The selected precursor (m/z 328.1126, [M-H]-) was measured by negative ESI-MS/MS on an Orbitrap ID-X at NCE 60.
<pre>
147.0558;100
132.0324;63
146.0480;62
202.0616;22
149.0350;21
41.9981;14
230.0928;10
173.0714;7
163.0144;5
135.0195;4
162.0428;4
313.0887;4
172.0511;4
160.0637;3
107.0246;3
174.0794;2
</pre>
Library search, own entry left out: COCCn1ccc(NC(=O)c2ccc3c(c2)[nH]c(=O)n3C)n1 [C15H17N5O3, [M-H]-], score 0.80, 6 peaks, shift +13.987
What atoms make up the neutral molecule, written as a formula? C17H19N3O2S
Can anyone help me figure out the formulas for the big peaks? 202.0616 C10H8N3O2-, 147.0558 C8H7N2O-, 146.0480 C8H6N2O-, 132.0324 C7H4N2O-, 41.9981 CNO-
Predicted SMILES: CC(CNC(=O)c1ccc2[nH]c(=O)n(C)c2c1)Cc1cccs1
